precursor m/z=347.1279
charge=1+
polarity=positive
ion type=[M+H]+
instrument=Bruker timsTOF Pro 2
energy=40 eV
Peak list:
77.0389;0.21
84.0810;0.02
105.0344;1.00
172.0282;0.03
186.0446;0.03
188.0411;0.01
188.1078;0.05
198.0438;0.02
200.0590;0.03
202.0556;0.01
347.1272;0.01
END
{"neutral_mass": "346.1197", "precursor_ion": "C17H20ClN4O2+", "fragments": "200.0590 C8H11ClN3O+; 188.1078 C12H14NO+; 186.0446 C7H9ClN3O+; 105.0344 C7H5O+; 77.0389 C6H5+", "diagnostic_ions": "105.0344 = benzoyl; 77.0389 = phenyl", "formula": "C17H19ClN4O2", "rdbe": "10", "groups": "amide; methoxy; aniline nitrogen; benzene ring; pyrimidine; aryl chloride", "smiles": "COc1ncc(Cl)c(N2CCCN(C(=O)c3ccccc3)CC2)n1"}
